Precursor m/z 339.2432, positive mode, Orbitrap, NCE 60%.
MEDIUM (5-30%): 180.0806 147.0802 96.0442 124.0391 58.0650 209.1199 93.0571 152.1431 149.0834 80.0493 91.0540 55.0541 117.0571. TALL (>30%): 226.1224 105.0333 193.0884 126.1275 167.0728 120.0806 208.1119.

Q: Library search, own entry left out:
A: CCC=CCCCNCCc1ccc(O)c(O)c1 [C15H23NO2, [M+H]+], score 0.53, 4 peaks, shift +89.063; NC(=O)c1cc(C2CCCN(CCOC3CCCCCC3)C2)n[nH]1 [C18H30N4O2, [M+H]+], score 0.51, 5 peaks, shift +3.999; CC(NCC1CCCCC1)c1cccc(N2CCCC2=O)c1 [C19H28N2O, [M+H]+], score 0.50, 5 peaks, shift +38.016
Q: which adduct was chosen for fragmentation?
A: [M+H]+
Q: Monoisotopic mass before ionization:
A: 338.2358
Q: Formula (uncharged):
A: C22H30N2O
Q: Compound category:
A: Benzenoids > Benzene and substituted derivatives > Phenylbutylamines
Q: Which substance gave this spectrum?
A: Pirmenol
Q: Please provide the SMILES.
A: CC1CCCC(C)N1CCCC(O)(c1ccccc1)c1ccccn1
